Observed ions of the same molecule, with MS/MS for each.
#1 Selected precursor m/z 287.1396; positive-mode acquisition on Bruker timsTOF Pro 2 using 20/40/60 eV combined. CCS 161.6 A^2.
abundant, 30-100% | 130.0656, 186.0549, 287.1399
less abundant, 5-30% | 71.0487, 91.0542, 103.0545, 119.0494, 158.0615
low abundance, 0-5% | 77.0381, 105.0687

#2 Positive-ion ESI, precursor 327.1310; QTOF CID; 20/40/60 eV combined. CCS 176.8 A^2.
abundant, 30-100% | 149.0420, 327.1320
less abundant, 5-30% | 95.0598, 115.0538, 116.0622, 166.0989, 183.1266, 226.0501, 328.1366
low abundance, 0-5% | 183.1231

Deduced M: 304.1429 from 287.1396 as [M+H-H2O]+; 304.1418 from 327.1310 as [M+Na]+.
{"formula": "C16H20N2O4", "fragments": "from the [M+H-H2O]+ precursor, 186.0549 C11H8NO2+, 158.0615 C10H8NO+, 130.0656 C9H8N+, 91.0542 C7H7+, 71.0487 C4H7O+", "smiles": "CN(CC(O)COC)C(=O)c1ncoc1-c1ccc(C)cc1"}
